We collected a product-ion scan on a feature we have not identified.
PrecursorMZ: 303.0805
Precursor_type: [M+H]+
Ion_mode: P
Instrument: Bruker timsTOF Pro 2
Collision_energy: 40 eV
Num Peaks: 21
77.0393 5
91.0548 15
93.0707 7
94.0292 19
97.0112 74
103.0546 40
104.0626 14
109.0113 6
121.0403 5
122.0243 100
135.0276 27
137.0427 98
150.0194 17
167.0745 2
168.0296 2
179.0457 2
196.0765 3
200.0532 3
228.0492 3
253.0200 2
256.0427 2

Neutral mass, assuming [M+H]+: 303.0805 - 1.0073 = 302.0732 Da.
Of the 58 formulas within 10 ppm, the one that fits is C15H14N2O3S (+2.4 ppm, RDBE 10).
The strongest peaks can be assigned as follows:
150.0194 C7H4NO3+, loss of C8H11NS
137.0427 C8H9S+, loss of C7H6N2O3
135.0276 C8H7S+, loss of C7H8N2O3
122.0243 C6H4NO2+, loss of C9H11NOS
121.0403 C6H5N2O+, loss of C9H10O2S
109.0113 C6H5S+, loss of C9H10N2O3
97.0112 C5H5S+, loss of C10H10N2O3
94.0292 C5H4NO+, loss of C10H11NO2S
Verdict: 6-[2-(thiophen-2-yl)pyrrolidine-1-carbonyl]pyridine-2-carboxylic acid, formula C15H14N2O3S, SMILES O=C(O)c1cccc(C(=O)N2CCCC2c2cccs2)n1.
